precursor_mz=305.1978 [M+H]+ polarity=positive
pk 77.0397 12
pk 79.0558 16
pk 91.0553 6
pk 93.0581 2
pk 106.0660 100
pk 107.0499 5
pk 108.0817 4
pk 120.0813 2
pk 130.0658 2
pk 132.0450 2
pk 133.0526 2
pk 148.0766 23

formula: C16H24N4O2
precursor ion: C16H25N4O2+
fragments: 148.0766 C9H10NO+; 106.0660 C7H8N+; 79.0558 C6H7+
smiles: CC(N)CC(=O)Nc1cccc(CN2CCCC2C(N)=O)c1
instrument: Bruker timsTOF Pro 2
collision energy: 60 eV
ccs: 172.5
